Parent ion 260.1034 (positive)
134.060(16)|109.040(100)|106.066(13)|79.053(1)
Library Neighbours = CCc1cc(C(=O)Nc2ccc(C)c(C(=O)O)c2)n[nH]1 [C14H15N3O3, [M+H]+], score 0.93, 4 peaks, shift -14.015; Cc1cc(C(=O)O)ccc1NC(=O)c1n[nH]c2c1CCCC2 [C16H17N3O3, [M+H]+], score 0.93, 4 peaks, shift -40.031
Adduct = [M+H]+
Formula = C13H13N3O3
Fragments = 134.060 C8H8NO+; 109.040 C5H5N2O+; 106.066 C7H8N+
Smiles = Cc1cc(C(=O)Nc2ccc(C(=O)O)c(C)c2)n[nH]1
Instrument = Bruker timsTOF Pro 2
Collision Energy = 40 eV
Ccs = 161.7
